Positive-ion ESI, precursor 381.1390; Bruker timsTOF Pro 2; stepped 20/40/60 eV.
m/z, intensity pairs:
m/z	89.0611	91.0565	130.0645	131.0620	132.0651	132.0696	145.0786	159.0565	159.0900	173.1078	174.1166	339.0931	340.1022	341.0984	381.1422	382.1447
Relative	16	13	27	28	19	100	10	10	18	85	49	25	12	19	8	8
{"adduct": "[M+H]+", "precursor_ion": "C20H21N4O2S+", "fragments": "173.1078 C11H13N2+, 159.0900 C10H11N2+, 130.0645 C9H8N+", "formula": "C20H20N4O2S", "smiles": "O=S(=O)(c1cnn(-c2ccccc2)c1)N1CCN(C2CC2)c2ccccc21"}
